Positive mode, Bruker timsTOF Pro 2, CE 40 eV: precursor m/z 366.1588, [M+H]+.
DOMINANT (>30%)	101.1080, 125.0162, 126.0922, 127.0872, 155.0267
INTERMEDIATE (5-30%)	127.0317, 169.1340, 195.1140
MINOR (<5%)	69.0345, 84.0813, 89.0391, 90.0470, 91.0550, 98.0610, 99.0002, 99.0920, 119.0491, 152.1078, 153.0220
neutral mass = 365.1506
formula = C18H24ClN3O3
precursor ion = C18H25ClN3O3+
fragments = 155.0267 C8H8ClO+; 127.0872 C6H11N2O+; 126.0922 C7H12NO+; 125.0162 C7H6Cl+; 101.1080 C5H13N2+
smiles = COc1ccc(Cl)cc1CNC(=O)N1CCCN(C(=O)C2CC2)CC1
